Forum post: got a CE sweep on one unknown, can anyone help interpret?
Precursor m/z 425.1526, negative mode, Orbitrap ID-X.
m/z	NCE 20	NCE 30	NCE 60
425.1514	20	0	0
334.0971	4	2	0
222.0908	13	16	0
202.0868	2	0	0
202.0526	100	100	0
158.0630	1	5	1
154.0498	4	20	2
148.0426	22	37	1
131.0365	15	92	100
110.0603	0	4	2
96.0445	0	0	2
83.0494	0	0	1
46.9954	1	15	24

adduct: [M-H]-
formula: C23H26N2O4S
smiles: C(CCSC)(NC(=O)CCn1ccc2ccc(OCc3ccccc3)cc21)C(=O)O
